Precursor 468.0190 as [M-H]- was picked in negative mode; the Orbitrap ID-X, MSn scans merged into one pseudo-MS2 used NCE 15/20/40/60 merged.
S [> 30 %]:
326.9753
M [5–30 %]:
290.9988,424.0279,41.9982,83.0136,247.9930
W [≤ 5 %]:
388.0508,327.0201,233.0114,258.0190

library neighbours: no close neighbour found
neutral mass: 469.0266
formula: C19H17Cl2N3O5S
class: Amino acids, peptides, and analogues
name: dicloxacillin
smiles: Cc1onc(-c2c(Cl)cccc2Cl)c1C(=O)NC1C(=O)N2C1SC(C)(C)C2C(=O)O
